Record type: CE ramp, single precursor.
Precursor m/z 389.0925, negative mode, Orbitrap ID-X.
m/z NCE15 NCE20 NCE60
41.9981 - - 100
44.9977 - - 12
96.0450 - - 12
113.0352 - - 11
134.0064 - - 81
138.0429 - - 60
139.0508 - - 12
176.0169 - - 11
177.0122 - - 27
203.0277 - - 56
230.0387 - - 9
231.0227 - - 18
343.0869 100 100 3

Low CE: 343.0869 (C16H15N4O3S-) most intense. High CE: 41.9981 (CNO-) most intense.
adduct: [M+HCOO]-
fragments: 343.0869 C16H15N4O3S-; 203.0277 C10H7N2OS-; 177.0122 C8H5N2OS-; 176.0169 C9H6NOS-; 139.0508 C6H7N2O2-; 138.0429 C6H6N2O2-; 134.0064 C7H4NS-; 113.0352 C4H5N2O2-
formula: C16H16N4O3S
smiles: CN1C(=O)NC2(CCN(C(=O)c3ccc4ncsc4c3)CC2)C1=O
